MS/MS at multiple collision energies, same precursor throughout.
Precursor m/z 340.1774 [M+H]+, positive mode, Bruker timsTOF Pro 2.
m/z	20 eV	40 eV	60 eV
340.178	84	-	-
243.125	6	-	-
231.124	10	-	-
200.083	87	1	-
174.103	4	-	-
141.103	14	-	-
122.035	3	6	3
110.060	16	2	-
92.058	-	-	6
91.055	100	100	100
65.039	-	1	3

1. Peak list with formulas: 200.083 C11H10N3O+, 141.103 C7H13N2O+, 110.060 C6H8NO+, 91.055 C7H7+
2. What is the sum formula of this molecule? C18H21N5O2
3. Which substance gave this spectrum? 1-(1-benzyl-1H-pyrazol-4-yl)-3-[(3,5-dimethyl-1,2-oxazol-4-yl)methyl]-3-methylurea
4. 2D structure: Cc1noc(C)c1CN(C)C(=O)Nc1cnn(Cc2ccccc2)c1
